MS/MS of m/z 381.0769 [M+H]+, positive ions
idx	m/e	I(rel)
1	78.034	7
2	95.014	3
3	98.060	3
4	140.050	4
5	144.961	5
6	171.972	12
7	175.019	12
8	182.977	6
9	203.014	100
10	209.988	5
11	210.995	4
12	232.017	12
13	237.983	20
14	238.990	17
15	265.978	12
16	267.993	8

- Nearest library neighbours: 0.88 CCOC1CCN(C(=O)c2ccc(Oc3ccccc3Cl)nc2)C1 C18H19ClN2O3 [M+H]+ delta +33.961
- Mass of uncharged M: 380.0694
- Based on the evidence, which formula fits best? C18H18Cl2N2O3
- Which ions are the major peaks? 267.993 C12H8Cl2NO2+; 265.978 C12H6Cl2NO2+; 237.983 C11H6Cl2NO+; 232.017 C12H7ClNO2+; 78.034 C5H4N+
- Which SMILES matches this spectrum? CN(CC1CC(O)C1)C(=O)c1ccc(Oc2cccc(Cl)c2Cl)nc1
- Instrument: Bruker timsTOF Pro 2
- CE: 60 eV
- Collision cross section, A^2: 189.5
